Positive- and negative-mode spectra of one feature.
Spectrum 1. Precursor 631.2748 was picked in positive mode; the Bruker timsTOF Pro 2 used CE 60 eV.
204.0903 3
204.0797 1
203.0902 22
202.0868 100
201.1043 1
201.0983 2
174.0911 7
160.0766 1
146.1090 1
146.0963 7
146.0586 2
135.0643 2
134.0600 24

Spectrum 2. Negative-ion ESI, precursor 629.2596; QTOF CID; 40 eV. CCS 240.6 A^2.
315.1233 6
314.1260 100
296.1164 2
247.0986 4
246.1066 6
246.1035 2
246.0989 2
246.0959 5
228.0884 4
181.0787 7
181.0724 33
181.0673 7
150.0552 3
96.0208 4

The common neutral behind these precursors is 315.1338 from 631.2748 as [2M+H]+; 315.1334 from 629.2596 as [2M-H]-.
Question: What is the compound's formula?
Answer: C15H17N5O3
Question: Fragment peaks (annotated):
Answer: from the [2M+H]+ precursor, 202.0868 C12H12NO2+; 174.0911 C11H12NO+; 146.0963 C10H12N+; 134.0600 C8H8NO+
Question: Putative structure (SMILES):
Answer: [nH]1c(CNC(=O)c2ccccc2N(C)C(=O)C2CC2)n[nH]c1=O
